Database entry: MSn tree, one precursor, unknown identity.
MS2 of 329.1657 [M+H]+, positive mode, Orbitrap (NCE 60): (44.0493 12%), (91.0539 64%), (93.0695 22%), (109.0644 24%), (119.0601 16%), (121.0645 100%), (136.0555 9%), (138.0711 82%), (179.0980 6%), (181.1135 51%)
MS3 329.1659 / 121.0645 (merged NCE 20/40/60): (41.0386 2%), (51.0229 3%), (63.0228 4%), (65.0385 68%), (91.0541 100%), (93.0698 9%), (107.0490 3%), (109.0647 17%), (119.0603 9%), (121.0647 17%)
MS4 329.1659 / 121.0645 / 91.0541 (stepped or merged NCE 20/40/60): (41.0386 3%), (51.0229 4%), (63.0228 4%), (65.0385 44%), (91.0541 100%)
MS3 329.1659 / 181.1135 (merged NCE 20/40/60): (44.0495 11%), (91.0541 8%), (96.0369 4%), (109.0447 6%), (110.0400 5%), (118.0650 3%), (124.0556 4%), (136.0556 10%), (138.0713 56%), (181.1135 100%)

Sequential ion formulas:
C19H22FN2O2+, minus C11H13FN2O gives C8H9O+, minus CH2O gives C7H7+
C19H22FN2O2+, minus C9H8O2 gives C10H14FN2+
Formula: C19H21FN2O2
Smiles: COc1ccccc1CC(=O)N1CCN(c2ccc(F)cc2)CC1
